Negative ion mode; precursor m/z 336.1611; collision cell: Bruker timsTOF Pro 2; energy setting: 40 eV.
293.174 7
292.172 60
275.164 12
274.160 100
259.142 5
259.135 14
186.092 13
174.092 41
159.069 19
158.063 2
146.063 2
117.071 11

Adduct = [M-H]-
Formula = C21H23NO3
Rdbe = 11
Smiles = CCc1cccc(CC)c1NC(=O)C1(C)Cc2ccccc2C(=O)O1
Name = N-(2,6-diethylphenyl)-3-methyl-1-oxo-3,4-dihydro-1H-2-benzopyran-3-carboxamide
